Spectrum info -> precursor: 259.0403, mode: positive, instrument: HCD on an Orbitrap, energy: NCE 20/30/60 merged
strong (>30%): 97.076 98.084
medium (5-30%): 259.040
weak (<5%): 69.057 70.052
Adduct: [M+H]+
Neutral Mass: 258.0327
Formula: C11H12Cl2N2O
Class: Halobenzenes
Name: Lofexidine
Smiles: c1ccc(Cl)c(OC(C)C2=NCCN2)c1Cl
